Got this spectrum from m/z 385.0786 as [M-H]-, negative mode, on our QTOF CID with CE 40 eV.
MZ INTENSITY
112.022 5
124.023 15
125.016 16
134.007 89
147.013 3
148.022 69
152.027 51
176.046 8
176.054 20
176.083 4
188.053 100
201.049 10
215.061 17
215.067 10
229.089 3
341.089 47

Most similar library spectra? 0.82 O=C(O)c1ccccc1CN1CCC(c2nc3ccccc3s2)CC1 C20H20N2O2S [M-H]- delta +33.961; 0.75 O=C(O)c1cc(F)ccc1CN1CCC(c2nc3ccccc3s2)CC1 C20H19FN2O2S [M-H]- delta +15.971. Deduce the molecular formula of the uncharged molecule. C20H19ClN2O2S. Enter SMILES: N1(Cc2c(Cl)cccc2C(=O)O)CCC(c2nc3ccccc3s2)CC1.
